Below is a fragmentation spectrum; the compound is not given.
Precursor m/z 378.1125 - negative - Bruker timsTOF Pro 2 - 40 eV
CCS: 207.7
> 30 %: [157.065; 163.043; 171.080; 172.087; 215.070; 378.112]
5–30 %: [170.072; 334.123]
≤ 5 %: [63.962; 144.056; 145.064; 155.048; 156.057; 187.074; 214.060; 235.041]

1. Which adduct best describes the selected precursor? [M-H]-
2. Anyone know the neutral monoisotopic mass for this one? 379.1202
3. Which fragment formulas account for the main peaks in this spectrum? 334.123 C16H20N3O3S-, 172.087 C10H10N3-, 170.072 C10H8N3-, 163.043 C6H11O3S-
4. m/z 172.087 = C10H10N3-
5. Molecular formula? C17H21N3O5S
6. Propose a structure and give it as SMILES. Cn1cc(C(=O)O)c(-c2ccc(NS(=O)(=O)CC3CCCCO3)cc2)n1
